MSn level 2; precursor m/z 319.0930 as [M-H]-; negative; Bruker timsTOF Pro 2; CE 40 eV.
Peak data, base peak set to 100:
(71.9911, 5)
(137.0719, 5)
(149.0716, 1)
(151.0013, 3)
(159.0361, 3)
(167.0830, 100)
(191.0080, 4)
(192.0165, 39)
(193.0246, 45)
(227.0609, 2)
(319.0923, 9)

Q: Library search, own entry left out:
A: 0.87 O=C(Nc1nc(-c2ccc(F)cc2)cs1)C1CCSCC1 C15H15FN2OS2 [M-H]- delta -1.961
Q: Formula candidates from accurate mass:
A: C11H12F4N6O (-1.9 ppm), C16H17FN2O2S (+2.5 ppm), C11H12N8O4 (+6.6 ppm); 70 CHNOPSFCl formulas within 10 ppm
Q: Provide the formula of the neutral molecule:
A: C16H17FN2O2S
Q: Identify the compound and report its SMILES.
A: C1CCOC1CCC(=O)Nc1nc(-c2cccc(F)c2)cs1
